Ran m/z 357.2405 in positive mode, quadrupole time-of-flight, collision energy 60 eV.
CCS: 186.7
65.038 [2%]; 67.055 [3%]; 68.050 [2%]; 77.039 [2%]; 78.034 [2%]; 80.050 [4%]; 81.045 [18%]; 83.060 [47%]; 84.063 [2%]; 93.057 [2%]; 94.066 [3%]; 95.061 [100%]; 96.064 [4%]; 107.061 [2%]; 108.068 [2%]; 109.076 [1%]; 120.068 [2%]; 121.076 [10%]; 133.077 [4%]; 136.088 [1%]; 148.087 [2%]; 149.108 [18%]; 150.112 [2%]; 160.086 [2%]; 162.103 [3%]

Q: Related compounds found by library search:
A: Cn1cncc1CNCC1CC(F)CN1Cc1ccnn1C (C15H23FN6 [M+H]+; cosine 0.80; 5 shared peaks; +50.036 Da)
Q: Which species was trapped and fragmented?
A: [M+H]+
Q: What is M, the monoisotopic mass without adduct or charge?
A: 356.2325
Q: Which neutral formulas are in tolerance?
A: C19H28N6O (+2.1 ppm), C14H28F4N6 (+5.8 ppm), C16H32N6OS (-7.3 ppm), C18H35F3OS (-8.0 ppm), C12H33N6O4P (+8.8 ppm); 26 CHNOPSFCl formulas within 10 ppm
Q: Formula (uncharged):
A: C19H28N6O
Q: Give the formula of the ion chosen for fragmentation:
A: C19H29N6O+
Q: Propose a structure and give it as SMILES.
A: c1cc(CNCC2CCC(c3nc(C4CC4)n[nH]3)O2)n(CC2CCC2)n1
